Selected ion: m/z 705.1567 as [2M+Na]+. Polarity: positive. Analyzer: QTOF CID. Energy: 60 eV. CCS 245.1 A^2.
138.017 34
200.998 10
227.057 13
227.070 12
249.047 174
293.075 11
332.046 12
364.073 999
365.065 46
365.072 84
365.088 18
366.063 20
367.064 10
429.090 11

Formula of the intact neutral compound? C17H15N3O3S. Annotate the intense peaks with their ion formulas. 138.017 C4H5NNaO3+. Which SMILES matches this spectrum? COC(=O)NCC(=O)Nc1nc(-c2ccc3ccccc3c2)cs1.
